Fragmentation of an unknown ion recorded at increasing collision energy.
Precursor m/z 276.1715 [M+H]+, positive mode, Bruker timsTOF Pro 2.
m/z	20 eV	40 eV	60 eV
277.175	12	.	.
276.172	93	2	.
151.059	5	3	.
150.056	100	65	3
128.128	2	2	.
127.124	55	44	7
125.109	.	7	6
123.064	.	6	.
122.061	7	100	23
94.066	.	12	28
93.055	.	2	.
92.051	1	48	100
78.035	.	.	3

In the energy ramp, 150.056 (C8H8NO2+) starts as the base peak and 92.051 (C6H6N+) ends as it.
Fragments: 150.056 C8H8NO2+; 127.124 C7H15N2+; 122.061 C7H8NO+; 94.066 C6H8N+; 92.051 C6H6N+
Formula: C15H21N3O2
Smiles: c1cc(C)c(=O)n(CC(=O)N2CC3CN(C)CC3C2)c1
